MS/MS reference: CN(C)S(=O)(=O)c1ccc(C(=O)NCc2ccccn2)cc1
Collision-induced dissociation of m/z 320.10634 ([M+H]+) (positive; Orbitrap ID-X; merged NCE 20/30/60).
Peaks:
strong (>30%): 320.10643 [C15H18N3O3S+] 148.07528 212.03766 [C9H10NO3S+] 302.09607 [C15H16N3O2S+] 110.05979
medium (5-30%): 92.01602 [C2H6NOS+] 92.04921 [C6H6N+] 120.08034
